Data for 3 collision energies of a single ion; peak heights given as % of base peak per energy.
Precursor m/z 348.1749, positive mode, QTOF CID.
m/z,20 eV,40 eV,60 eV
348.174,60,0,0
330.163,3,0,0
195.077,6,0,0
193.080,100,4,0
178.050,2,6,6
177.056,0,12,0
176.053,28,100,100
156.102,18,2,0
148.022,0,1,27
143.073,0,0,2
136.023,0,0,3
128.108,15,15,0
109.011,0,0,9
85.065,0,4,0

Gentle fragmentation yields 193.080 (C10H13N2S+) as the main ion, while stronger fragmentation makes 176.053 (C10H10NS+) the main ion.
What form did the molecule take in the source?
[M+H]+
Formula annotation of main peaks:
193.080 C10H13N2S+, 176.053 C10H10NS+, 156.102 C8H14NO2+, 148.022 C8H6NS+, 128.108 C7H14NO+
Which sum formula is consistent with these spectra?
C18H25N3O2S
Predicted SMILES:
CC(NC(=O)C(C)(C)C)C(=O)NCCCc1nc2ccccc2s1
